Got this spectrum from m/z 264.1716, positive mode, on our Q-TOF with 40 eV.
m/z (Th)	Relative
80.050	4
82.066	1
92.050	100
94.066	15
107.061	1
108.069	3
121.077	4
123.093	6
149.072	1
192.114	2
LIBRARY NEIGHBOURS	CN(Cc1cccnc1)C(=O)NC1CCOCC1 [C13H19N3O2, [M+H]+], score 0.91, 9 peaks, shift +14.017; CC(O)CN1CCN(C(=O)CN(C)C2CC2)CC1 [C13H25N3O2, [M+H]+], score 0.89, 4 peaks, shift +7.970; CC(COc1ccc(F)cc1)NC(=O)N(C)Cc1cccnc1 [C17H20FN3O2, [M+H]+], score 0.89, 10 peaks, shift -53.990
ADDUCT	[M+H]+
NEUTRAL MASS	263.1634
FORMULA	C14H21N3O2
FRAGMENTS	123.093 C7H11N2+; 94.066 C6H8N+; 92.050 C6H6N+
SMILES	c1ccncc1CN(C)C(=O)NC1CCC1COC
